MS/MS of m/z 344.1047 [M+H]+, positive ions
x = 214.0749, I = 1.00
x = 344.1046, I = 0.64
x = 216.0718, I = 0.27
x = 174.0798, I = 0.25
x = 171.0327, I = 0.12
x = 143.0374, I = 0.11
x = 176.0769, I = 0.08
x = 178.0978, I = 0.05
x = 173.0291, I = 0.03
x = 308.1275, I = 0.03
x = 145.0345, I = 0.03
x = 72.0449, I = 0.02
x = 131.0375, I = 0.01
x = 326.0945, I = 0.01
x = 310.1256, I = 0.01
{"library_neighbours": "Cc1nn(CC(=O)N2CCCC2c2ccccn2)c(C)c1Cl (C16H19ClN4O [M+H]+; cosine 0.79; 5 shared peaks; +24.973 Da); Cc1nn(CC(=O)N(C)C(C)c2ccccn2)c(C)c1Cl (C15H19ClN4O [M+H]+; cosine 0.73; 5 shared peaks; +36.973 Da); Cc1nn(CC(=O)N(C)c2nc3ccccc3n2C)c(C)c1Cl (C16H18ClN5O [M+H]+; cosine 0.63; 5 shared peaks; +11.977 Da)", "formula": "C14H19Cl2N5O", "precursor_ion": "C14H20Cl2N5O+", "smiles": "Cc1nn(CCNC(=O)Cn2nc(C)c(Cl)c2C)c(C)c1Cl", "instrument": "Bruker timsTOF Pro 2", "collision_energy": "20 eV", "ccs": "178.1"}
